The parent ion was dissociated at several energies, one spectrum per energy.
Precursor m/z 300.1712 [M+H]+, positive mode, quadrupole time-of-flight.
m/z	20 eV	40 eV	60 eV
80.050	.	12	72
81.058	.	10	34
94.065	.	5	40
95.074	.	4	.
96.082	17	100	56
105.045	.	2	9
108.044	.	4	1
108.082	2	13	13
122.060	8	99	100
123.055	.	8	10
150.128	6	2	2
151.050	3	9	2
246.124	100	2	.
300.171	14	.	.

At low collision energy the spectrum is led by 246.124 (C13H16N3O2+); at high energy, 122.060 (C7H8NO+) takes over.
- what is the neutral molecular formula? C17H21N3O2
- Molecule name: N-{[2-(cyclopropylmethoxy)pyridin-4-yl]methyl}-1,5-dimethyl-1H-pyrrole-2-carboxamide
- Which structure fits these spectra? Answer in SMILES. C(Oc1cc(CNC(=O)c2ccc(C)n2C)ccn1)C1CC1
